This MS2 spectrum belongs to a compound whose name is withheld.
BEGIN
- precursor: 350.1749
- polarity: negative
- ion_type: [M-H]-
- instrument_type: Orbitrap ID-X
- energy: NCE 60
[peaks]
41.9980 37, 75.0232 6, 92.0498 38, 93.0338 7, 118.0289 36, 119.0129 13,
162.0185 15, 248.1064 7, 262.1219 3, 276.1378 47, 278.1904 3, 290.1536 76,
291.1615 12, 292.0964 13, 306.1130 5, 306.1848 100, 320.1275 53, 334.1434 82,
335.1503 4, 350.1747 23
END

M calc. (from [M-H]-): 350.1749 + 1.0073 = 351.1822 Da
Only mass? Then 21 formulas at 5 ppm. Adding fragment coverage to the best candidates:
C16H26N5O2P -0.7 ppm, 99%
C12H23F2N7O3 -2.5 ppm, 89%
C22H25NO3 -3.6 ppm, 100%
C14H27ClFN5O2 -4.4 ppm, 90%
Tie-break: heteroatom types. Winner C22H25NO3 (-3.6 ppm, RDBE 11); runner-up C16H26N5O2P needs more element kinds.
Can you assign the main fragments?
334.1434 C21H20NO3-, loss of CH4
320.1275 C20H18NO3-, loss of C2H6
306.1848 C21H24NO-, loss of carbon dioxide (CO2)
290.1536 C20H20NO-, loss of C2H4O2
276.1378 C19H18NO-, loss of C3H6O2 (methyl acetate or propionic acid)
Substructure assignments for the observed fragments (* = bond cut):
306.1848 *c1ccc(NC(=O)c2ccc3c(c2)C(C)(C)CCC3(C)C)cc1
Chemical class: Anilides
The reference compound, CC1(C)CCC(C)(C)c2cc(C(=O)Nc3ccc(C(=O)O)cc3)ccc21, has the formula C22H25NO3.
